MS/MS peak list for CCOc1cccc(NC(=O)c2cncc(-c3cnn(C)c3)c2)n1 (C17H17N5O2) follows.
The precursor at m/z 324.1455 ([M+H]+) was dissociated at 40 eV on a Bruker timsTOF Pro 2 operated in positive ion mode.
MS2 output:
strong (>30%): 158.072 186.068
medium (5-30%): 94.029 131.060 160.087 185.083 278.105
CCS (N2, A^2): 182.4
